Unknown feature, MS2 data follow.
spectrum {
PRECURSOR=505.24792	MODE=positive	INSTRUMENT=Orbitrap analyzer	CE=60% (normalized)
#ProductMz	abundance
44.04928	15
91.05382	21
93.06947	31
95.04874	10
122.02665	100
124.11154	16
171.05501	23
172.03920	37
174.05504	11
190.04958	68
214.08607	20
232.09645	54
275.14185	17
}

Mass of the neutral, [M+H]+ basis: 505.24792 - 1.0073 = 504.2406 Da
Mass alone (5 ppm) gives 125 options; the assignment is C25H36N4O5S, error 0.0 ppm, RDBE 10.
Fragment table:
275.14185 C12H23N2O3S+, loss of C13H14N2O2
214.08607 C13H12NO2+, loss of C12H25N3O3S
172.03920 C10H6NO2+, loss of C15H31N3O3S
171.05501 C10H7N2O+, loss of C15H30N2O4S
124.11154 C8H14N+, loss of C17H23N3O5S
122.02665 C3H8NO2S+, loss of C22H29N3O3
93.06947 C7H9+, loss of C18H28N4O5S
91.05382 C7H7+, loss of C18H30N4O5S
44.04928 C2H6N+, loss of C23H31N3O5S
Which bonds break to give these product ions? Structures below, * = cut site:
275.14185 *C1CC2CCC(C1)N2CC(O)CN(C)S(C)(=O)=O
214.08607 *C(=O)c1cc2ccccc2n(C(C)C)c1=O
172.03920 *C(=O)c1cc2ccccc2n(*)c1=O
124.11154 *CN1C2CCC1CC(*)C2
Verdict: Velusetrag, formula C25H36N4O5S, SMILES c1ccc2c(c1)cc(C(=O)NC1CC3CCC(C1)N3CC(O)CN(C)S(C)(=O)=O)c(=O)n2C(C)C.
Compound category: Organoheterocyclic compounds > Quinolines and derivatives
